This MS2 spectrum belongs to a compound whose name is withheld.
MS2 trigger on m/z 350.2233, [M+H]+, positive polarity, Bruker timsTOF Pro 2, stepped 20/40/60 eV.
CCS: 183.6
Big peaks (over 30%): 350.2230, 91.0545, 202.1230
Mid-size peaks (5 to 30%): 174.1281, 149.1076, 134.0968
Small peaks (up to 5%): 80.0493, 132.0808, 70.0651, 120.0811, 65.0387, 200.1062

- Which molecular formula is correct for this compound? C22H27N3O
- Top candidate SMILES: O=C(C1CCCN(Cc2ccccc2)C1)N1CCCC1c1ccccn1
